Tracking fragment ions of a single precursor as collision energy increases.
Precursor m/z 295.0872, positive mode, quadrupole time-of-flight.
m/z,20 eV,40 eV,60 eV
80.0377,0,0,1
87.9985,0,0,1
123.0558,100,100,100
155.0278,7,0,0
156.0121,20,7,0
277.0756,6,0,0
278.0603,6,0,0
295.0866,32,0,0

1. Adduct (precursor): [M+H]+
2. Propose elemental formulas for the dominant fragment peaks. 156.0121 C6H6NO2S+, 123.0558 C6H7N2O+
3. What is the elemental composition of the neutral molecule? C12H14N4O3S
4. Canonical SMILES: Cc1nc(CNC(=O)c2cc(C)n(C)n2)sc1C(=O)O
